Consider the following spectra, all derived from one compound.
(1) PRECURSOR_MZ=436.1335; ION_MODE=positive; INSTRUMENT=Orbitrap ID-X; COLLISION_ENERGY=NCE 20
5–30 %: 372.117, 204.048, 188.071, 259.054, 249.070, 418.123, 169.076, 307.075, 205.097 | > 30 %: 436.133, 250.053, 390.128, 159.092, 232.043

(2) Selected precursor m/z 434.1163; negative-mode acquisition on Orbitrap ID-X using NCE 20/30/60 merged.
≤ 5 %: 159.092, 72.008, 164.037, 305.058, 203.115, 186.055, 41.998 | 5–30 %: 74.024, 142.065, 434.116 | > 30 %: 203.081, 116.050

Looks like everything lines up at 435.1262 from 436.1335 as [M+H]+; 435.1236 from 434.1163 as [M-H]- neutral.
- State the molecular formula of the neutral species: C23H21N3O4S
- Annotate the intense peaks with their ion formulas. from the [M-H]- precursor, 203.081 C11H11N2O2-; 159.092 C10H11N2-; 116.050 C8H6N-; 74.024 C2H4NO2-; 72.008 C2H2NO2-
- Canonical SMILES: [nH]1cc(CC(NC(=O)Cc2csc(-c3cccc(OC)c3)n2)C(=O)O)c2ccccc12
